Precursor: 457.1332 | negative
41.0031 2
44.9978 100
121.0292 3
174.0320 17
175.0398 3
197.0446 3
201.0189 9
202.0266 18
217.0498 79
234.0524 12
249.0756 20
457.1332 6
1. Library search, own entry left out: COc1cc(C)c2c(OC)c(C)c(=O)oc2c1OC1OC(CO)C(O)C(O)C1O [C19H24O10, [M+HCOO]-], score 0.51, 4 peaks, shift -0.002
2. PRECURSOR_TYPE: [M+HCOO]-
3. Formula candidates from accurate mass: C15H26ClFN4O4S (+0.6 ppm), C15H25F5O5S (+1.7 ppm), C17H17FN10S (+1.8 ppm), C19H24O10 (-4.7 ppm), C10H20F4N6O7 (+4.9 ppm); 96 CHNOPSFCl formulas within 5 ppm
4. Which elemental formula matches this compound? C19H24O10
5. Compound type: Organic oxygen compounds > Organooxygen compounds > Carbohydrates and carbohydrate conjugates
6. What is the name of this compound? Cnidioside B methyl ester
7. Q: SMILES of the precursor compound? COC(=O)CCc1cc2ccoc2c(OC)c1OC1OC(CO)C(O)C(O)C1O
8. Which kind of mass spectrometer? Orbitrap ID-X, MSn scans merged into one pseudo-MS2
9. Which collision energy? NCE 15/20/40/60 merged
